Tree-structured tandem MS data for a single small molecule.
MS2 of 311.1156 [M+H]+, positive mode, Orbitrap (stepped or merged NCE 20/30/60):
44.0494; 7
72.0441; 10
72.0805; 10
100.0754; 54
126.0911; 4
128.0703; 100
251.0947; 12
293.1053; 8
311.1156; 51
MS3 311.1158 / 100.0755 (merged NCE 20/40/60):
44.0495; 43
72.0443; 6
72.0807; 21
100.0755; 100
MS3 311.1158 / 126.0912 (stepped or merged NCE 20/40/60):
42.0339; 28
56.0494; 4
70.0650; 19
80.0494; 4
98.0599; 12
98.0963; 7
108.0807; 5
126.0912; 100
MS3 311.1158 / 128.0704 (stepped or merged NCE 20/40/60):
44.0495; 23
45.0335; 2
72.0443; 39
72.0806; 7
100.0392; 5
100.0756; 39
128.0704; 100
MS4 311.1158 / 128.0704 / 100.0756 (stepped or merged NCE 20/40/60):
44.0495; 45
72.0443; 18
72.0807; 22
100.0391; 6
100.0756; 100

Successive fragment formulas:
C15H20ClN2O3+, minus C10H10ClNO2 gives C5H10NO+
C15H20ClN2O3+, minus C8H8ClNO2 gives C7H12NO+
C15H20ClN2O3+, minus C9H10ClNO gives C6H10NO2+, minus CO gives C5H10NO+
1. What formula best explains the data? C15H19ClN2O3
2. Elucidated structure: CCN1CCOC(CC(=O)Nc2ccc(C)c(Cl)c2)C1=O
3. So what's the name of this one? N-(3-chloro-4-methylphenyl)-2-(4-ethyl-3-oxomorpholin-2-yl)acetamide
